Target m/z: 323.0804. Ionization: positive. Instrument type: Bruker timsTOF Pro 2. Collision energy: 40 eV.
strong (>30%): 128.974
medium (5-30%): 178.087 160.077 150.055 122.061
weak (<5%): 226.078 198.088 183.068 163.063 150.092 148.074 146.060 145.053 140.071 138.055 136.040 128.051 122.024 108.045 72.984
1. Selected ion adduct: [M+H]+
2. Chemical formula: C15H15ClN2O4
3. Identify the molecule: 5-chloro-N-[(2R,3S)-2-(6-methoxypyridin-3-yl)oxolan-3-yl]furan-2-carboxamide
4. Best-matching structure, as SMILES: COc1ccc(C2OCCC2NC(=O)c2ccc(Cl)o2)cn1
